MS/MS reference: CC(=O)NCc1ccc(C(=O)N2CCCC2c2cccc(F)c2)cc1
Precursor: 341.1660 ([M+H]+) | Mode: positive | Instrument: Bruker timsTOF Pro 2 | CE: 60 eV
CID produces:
77.0388 202 C6H5+
79.0545 286 C6H7+
89.0390 519 C7H5+
90.0465 284 C7H6+
91.0550 767
105.0341 161
106.0660 999
109.0456 964 C7H6F+
116.0513 160
134.0587 456
164.0872 165 C10H11FN+
176.0711 177 C10H10NO2+
